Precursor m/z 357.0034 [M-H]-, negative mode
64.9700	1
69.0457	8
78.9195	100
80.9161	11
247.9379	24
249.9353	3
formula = C12H15BrN4O2S
fragments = 247.9379 C7H7BrNO2S-; 78.9195 Br-
smiles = CCn1cnnc1CNS(=O)(=O)c1ccc(C)cc1Br
instrument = Bruker timsTOF Pro 2
collision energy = 40 eV
ccs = 172.1
